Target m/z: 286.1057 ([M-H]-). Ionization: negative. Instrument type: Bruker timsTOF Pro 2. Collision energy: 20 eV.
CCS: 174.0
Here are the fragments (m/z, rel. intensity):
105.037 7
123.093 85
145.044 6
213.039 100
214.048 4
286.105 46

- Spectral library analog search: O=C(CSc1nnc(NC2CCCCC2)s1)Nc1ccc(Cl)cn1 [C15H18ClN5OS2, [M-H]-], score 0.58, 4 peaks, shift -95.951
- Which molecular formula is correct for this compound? C12H21N3OS2
- Annotation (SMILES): n1nc(SCC(C)(C)O)sc1NC1CCCCC1
- Which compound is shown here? 1-{[5-(cyclohexylamino)-1,3,4-thiadiazol-2-yl]sulfanyl}-2-methylpropan-2-ol
